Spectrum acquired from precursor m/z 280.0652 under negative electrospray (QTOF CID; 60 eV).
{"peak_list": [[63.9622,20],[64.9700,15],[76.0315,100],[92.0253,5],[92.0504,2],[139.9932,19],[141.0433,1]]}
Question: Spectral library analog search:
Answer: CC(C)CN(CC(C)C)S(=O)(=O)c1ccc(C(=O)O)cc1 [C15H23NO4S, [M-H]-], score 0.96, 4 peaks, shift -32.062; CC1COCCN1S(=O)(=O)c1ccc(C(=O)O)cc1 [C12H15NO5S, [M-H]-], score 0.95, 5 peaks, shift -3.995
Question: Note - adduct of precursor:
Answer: [M-H]-
Question: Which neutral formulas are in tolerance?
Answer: C13H15NO4S (+1.1 ppm), C6H10ClF2N9 (+3.2 ppm), C9H8F5N5 (+8.9 ppm); 31 CHNOPSFCl formulas within 10 ppm
Question: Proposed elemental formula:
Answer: C13H15NO4S
Question: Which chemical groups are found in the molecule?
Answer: carboxylic acid, sulfonamide, benzene ring
Question: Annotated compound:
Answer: 4-[bis(prop-2-en-1-yl)sulfamoyl]benzoic acid
Question: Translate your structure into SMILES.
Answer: C(=C)CN(CC=C)S(=O)(=O)c1ccc(C(=O)O)cc1
